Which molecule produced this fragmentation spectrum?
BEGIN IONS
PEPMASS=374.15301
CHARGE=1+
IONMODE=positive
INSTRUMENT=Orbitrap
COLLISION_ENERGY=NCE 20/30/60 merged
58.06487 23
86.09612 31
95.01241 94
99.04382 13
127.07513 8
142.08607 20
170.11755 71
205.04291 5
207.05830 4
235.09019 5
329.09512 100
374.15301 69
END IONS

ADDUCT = [M+H]+
FORMULA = C19H23N3O3S
SMILES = CCOc1cccc2sc(N(CCCN(C)C)C(=O)c3ccco3)nc12
